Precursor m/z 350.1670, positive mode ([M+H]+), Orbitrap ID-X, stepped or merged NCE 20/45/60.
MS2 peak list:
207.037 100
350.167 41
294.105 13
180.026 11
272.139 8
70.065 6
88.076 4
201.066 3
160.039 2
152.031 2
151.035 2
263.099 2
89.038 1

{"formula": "C18H21F2N3O2", "smiles": "CC1(O)CN(C(=O)c2cn(C(C)(C)C)nc2-c2ccc(F)cc2F)C1", "name": "1-[1-tert-butyl-3-(2,4-difluorophenyl)-1H-pyrazole-4-carbonyl]-3-methylazetidin-3-ol"}
